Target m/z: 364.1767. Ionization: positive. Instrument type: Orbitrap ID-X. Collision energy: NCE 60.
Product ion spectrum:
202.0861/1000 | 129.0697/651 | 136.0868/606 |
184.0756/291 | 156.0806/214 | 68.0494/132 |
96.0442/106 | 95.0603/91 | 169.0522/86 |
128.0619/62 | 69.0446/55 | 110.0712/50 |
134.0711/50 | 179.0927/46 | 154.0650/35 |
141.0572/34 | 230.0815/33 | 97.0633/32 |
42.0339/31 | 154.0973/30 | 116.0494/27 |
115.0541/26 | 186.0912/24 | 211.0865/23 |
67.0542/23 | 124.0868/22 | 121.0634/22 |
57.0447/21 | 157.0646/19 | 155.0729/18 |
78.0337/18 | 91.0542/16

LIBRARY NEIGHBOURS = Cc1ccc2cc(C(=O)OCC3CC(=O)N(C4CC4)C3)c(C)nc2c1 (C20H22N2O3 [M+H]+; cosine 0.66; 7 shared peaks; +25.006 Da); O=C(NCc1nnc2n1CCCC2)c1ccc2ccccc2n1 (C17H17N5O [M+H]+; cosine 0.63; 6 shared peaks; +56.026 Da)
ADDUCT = [M+H]+
CANDIDATE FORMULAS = C20H21N5O2 (-0.3 ppm), C15H24F3N5S (-2.8 ppm), C9H24ClF2N9O2 (-4.2 ppm); 27 CHNOPSFCl formulas within 5 ppm
FORMULA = C20H21N5O2
SMILES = Cc1cccc(Oc2ccc(C(=O)NC3CCc4nnc(C)n4C3)nc2)c1
